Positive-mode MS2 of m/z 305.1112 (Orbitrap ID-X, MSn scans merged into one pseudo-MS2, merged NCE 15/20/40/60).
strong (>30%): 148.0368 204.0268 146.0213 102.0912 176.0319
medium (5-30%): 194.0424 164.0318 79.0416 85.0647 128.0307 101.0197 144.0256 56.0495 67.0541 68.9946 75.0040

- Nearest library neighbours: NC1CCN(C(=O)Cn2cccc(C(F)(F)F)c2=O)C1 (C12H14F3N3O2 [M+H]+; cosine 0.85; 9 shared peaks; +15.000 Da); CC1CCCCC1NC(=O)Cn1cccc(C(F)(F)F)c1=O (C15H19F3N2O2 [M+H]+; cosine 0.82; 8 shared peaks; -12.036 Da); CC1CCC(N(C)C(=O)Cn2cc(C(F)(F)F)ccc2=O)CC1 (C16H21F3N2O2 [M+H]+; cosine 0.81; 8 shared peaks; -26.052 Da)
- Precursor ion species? [M+H]+
- Computed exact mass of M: 304.1035
- Molecular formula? C13H15F3N2O3
- Precursor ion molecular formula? C13H16F3N2O3+
- What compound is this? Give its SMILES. O=C(Cn1cccc(C(F)(F)F)c1=O)NCC1CCCO1
